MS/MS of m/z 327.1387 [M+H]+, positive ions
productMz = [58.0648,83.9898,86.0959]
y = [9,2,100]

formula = C16H18N6S
fragments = 86.0959 C5H12N+; 58.0648 C3H8N+
instrument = Orbitrap ID-X
collision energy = NCE 60%
